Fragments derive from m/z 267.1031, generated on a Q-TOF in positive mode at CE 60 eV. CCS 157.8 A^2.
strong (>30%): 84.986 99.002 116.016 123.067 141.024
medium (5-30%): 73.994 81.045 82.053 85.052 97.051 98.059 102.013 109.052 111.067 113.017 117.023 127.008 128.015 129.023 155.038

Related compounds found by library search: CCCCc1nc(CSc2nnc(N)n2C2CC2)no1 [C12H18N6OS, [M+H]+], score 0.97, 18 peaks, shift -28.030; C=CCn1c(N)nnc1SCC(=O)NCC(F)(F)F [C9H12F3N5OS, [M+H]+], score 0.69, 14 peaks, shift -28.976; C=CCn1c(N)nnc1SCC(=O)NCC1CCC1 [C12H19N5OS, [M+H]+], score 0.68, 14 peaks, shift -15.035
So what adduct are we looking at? [M+H]+
Mass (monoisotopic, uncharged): 266.0950
Assigned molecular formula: C10H14N6OS
Formula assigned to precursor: C10H15N6OS+
What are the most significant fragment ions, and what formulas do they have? 155.038 C5H7N4S+, 141.024 C4H5N4S+, 129.023 C3H5N4S+, 123.067 C5H7N4+, 111.067 C4H7N4+, 99.002 C3H3N2S+, 84.986 C2HN2S+, 81.045 C4H5N2+
Functional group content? thioether
Proposed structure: CCc1nc(CSc2nnc(N)n2C2CC2)no1
